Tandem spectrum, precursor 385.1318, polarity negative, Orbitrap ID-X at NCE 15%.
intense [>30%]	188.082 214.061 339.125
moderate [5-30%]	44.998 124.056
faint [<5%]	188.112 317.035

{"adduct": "[M+HCOO]-", "neutral_mass": "340.1336", "candidate_formulas": "C12H25ClN4O3S (0.0 ppm), C18H17FN4O2 (+0.1 ppm), C18H25FOS2 (+1.5 ppm), C11H14F2N10O (+4.7 ppm); 31 CHNOPSFCl formulas within 5 ppm", "formula": "C18H17FN4O2", "precursor_ion": "C19H18FN4O4-", "smiles": "C(=O)(Nc1ccc(C)c(F)c1)Nc1c(C)nc2cc(C)ccn2c1=O"}
